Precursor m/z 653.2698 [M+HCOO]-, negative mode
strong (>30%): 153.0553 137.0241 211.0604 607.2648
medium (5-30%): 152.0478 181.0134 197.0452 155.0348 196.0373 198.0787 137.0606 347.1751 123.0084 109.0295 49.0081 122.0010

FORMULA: C33H40N2O9
PRECURSOR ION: C34H41N2O11-
NEUTRAL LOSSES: CH2O2 (formic acid from the adduct) to 607.2648
CLASS: Alkaloids and derivatives / Yohimbine alkaloids
GROUPS: ester, methoxy, tertiary amine, benzene ring, indole, piperidine
SMILES: COC(=O)C1C2CC3c4[nH]c5cc(OC)ccc5c4CCN3CC2CC(OC(=O)c2cc(OC)c(OC)c(OC)c2)C1OC
NAME: reserpine
INSTRUMENT: Orbitrap ID-X
COLLISION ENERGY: merged NCE 15/20/60
